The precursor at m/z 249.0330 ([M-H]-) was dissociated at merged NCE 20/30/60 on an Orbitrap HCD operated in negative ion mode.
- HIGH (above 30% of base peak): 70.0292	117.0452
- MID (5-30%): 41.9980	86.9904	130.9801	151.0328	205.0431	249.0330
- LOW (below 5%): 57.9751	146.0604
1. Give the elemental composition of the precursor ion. C11H9N2O3S-
2. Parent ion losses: CO2 (carbon dioxide) to 205.0431
3. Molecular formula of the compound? C11H10N2O3S
4. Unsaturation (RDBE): 8
5. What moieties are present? carboxylic acid; aniline nitrogen; thioether; benzene ring
6. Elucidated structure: O=C(O)CC1SC(Nc2ccccc2)=NC1=O
